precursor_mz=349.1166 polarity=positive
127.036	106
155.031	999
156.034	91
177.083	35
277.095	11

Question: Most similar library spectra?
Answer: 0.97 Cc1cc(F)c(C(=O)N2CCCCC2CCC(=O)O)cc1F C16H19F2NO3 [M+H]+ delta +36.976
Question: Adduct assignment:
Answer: [M+H]+
Question: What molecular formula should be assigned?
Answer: C18H15F3N2O2
Question: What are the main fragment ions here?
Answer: 127.036 C7H5F2+
Question: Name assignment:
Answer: 5-(2,4-difluoro-5-methylbenzoyl)-8-fluoro-1-methyl-2,3,4,5-tetrahydro-1H-1,5-benzodiazepin-2-one
Question: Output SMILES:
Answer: Cc1cc(C(=O)N2CCC(=O)N(C)c3cc(F)ccc32)c(F)cc1F
Question: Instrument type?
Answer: Bruker timsTOF Pro 2
Question: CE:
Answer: 40 eV
Question: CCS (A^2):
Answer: 173.0
